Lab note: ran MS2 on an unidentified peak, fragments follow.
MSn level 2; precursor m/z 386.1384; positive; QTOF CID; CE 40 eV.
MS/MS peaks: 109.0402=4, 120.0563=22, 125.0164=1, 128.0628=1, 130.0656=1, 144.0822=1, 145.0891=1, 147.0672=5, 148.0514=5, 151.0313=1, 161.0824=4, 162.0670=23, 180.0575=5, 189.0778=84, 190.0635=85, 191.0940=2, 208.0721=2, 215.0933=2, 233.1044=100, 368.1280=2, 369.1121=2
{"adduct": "[M+H]+", "fragments": "189.0778 C9H9N4O+; 162.0670 C8H8N3O+; 120.0563 C6H6N3+", "formula": "C19H20ClN5O2", "groups": "amide, secondary amine, benzene ring, piperazine, pyrazole, aryl chloride", "name": "2-(3-chlorophenyl)-1-[5-methyl-2-(1-methyl-1H-pyrazol-4-yl)-1,3-oxazole-4-carbonyl]piperazine", "smiles": "Cc1oc(-c2cnn(C)c2)nc1C(=O)N1CCNCC1c1cccc(Cl)c1"}
